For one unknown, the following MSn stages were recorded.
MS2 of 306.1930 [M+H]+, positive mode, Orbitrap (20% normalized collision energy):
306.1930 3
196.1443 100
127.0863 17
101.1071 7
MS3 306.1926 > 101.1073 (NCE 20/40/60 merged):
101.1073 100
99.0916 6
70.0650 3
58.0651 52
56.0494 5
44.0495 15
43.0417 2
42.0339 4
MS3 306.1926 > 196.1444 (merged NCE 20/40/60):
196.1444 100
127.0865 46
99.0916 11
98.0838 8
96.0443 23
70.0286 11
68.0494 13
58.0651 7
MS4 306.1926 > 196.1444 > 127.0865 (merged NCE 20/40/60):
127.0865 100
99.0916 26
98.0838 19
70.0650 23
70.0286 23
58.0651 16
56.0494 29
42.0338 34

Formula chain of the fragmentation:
C15H24N5O2+ -(C10H11N3O2)-> C5H13N2+
C15H24N5O2+ -(C5H6N2O)-> C10H18N3O+ -(C4H7N)-> C6H11N2O+
1. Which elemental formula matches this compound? C15H23N5O2
2. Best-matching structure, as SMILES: Cc1ccc(OC2CCN(C(=O)N3CCN(C)CC3)C2)nn1
